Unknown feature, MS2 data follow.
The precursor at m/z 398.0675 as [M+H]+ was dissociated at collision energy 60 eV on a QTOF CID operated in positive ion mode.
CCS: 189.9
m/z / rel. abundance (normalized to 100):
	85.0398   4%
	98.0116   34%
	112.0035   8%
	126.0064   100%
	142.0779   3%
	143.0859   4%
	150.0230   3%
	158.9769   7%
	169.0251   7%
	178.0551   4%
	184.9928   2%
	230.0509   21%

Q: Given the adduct [M+H]+, what is the neutral mass? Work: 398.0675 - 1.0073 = 397.0602 Da.
Got 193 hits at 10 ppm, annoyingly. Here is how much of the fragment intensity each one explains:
C11H14F3N7O2S2 -0.1 ppm, 100%
C15H9FN9O2P +0.3 ppm, 100%
C12H14ClF2N5O6 +0.4 ppm, 100%
C17H17Cl2N3O4 +1.5 ppm, 100%
Tie-break: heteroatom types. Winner C17H17Cl2N3O4 (+1.5 ppm, RDBE 10); runner-up C11H14F3N7O2S2 needs more element kinds.
Taking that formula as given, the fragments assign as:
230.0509 C11H14Cl2N+, loss of C6H4N2O4
178.0551 C11H11Cl+, loss of C6H7ClN3O4
169.0251 C6H5N2O4+, loss of C11H13Cl2N
158.9769 C7H5Cl2+, loss of C10H13N3O4
143.0859 C11H11+, loss of C6H7Cl2N3O4
112.0035 C4H2NO3+, loss of C13H16Cl2N2O
85.0398 C3H5N2O+, loss of C14H13Cl2NO3
Fragmentation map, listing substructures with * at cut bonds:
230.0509 *N1CCC(c2c(Cl)cccc2Cl)CC1
169.0251 *C(=O)c1[nH]c(=O)[nH]c(=O)c1OC
158.9769 *C(*)c1c(Cl)cccc1Cl
Name: 6-[4-(2,6-dichlorophenyl)piperidine-1-carbonyl]-5-methoxy-1,2,3,4-tetrahydropyrimidine-2,4-dione; Formula: C17H17Cl2N3O4; SMILES: COc1c(C(=O)N2CCC(c3c(Cl)cccc3Cl)CC2)[nH]c(=O)[nH]c1=O
